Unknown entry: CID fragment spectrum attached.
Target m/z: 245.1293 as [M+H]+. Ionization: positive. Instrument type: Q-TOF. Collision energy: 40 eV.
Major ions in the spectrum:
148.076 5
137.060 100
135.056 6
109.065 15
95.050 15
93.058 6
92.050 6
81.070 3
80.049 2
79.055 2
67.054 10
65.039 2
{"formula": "C14H16N2O2", "smiles": "Cc1oc(C)c(C(=O)NCc2cccnc2)c1C", "name": "2,4,5-trimethyl-N-[(pyridin-3-yl)methyl]furan-3-carboxamide"}
